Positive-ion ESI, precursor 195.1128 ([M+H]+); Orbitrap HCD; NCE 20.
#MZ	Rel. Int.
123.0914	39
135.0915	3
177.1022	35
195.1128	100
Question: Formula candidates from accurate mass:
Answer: C10H14N2O2 (0.0 ppm), C5H15ClN6 (+4.4 ppm)
Question: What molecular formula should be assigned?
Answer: C10H14N2O2
Question: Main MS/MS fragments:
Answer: 177.1022 C10H13N2O+, 123.0914 C7H11N2+
Question: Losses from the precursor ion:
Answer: H2O (water) to 177.1022
Question: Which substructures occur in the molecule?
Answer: carboxylic acid, pyrazole
Question: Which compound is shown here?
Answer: 3-(4,5,6,7-tetrahydro-1H-indazol-1-yl)propanoic acid
Question: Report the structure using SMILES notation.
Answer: C(=O)(O)CCn1ncc2c1CCCC2
